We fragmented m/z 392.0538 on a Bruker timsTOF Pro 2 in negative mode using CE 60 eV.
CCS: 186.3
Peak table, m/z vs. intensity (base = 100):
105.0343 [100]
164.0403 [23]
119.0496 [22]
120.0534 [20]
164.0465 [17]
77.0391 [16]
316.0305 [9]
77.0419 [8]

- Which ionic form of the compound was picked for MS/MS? [M-H]-
- Formula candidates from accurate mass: C14H14F3N3O5S (+1.1 ppm), C16H15N3O7S (-5.1 ppm), C15H15F3NO6P (+5.5 ppm), C14H20ClN3O4S2 (+6.9 ppm), C9H19Cl2FN7O3P (-9.5 ppm); 190 CHNOPSFCl formulas within 10 ppm
- Give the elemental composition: C14H14F3N3O5S
- Fragmentation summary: 119.0496 C8H7O-, 105.0343 C7H5O-, 77.0391 C6H5-
- SMILES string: C(=O)(O)Cc1ccc(OC)c(S(=O)(=O)Nc2cn(C)nc2C(F)(F)F)c1
